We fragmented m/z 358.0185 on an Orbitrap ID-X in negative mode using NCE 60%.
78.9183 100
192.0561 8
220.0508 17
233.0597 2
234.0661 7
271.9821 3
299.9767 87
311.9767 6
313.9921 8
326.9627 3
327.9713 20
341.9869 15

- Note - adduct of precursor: [M-H]-
- Which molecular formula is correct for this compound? C16H14BrN3O2
- Predicted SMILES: COc1cc2ncnc(Nc3cccc(Br)c3)c2cc1OC
